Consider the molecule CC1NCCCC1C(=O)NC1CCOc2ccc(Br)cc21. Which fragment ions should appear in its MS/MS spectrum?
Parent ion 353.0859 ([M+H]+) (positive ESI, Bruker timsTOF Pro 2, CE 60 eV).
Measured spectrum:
131.0495: 100 (C9H7O+) | 132.0570: 75 (C9H8O+) | 98.0967: 13 (C6H12N+) | 100.0761: 10 (C5H10NO+) | 104.0624: 10 (C8H8+) | 210.9756: 8 (C9H8BrO+) | 103.0546: 3 (C8H7+) | 78.0471: 3 (C6H6+)
Collision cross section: 178.3
